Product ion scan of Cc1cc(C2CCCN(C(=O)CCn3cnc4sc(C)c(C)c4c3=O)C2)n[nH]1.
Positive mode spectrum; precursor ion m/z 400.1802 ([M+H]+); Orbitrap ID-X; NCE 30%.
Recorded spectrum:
above 30% of base peak:
220.1446 235.0538
5-30%:
166.1337 181.0431
